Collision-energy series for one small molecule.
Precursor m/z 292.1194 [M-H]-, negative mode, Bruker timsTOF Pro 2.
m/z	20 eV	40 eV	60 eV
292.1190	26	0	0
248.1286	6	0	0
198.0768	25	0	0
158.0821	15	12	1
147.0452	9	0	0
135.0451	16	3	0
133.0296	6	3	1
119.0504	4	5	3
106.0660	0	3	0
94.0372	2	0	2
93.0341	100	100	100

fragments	198.0768 C9H12NO4-, 158.0821 C7H12NO3-, 135.0451 C8H7O2-, 93.0341 C6H5O-
formula	C15H19NO5
name	2-[N-(oxan-4-yl)-2-phenoxyacetamido]acetic acid
smiles	O=C(O)CN(C(=O)COc1ccccc1)C1CCOCC1
